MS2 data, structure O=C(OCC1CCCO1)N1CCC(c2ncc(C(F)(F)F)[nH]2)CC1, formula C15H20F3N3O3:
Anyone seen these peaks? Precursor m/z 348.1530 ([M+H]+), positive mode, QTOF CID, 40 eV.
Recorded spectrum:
[
{203.0802, 100} "C9H10F3N2+"
{246.0859, 99} "C10H11F3N3O+"
{183.0739, 19}
{175.0490, 5} "C7H6F3N2+"
{226.0798, 5}
{85.0653, 3} "C5H9O+"
{188.0562, 2} "C8H7F3N2+"
]
Collision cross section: 170.2
